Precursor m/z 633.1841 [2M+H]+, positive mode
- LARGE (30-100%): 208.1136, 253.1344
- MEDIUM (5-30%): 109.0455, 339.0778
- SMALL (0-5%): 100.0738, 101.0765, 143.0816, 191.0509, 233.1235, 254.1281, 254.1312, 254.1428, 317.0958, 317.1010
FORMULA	C13H17FN2O4S
SMILES	O=C(N)C1CC(OC)CN1S(=O)(=O)Cc1ccc(F)cc1
INSTRUMENT	Bruker timsTOF Pro 2
COLLISION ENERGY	40 eV
CCS	233.5
